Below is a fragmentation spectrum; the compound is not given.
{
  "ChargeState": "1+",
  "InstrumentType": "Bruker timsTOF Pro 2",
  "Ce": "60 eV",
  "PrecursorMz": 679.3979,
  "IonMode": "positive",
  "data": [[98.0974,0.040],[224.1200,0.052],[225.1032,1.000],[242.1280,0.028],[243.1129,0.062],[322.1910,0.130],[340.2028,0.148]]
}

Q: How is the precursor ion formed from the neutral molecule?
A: [2M+H]+
Q: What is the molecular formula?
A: C20H25N3O2
Q: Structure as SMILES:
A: Cc1ccccc1-n1nc(C(=O)NC2CCCCC2O)c2c1CCC2
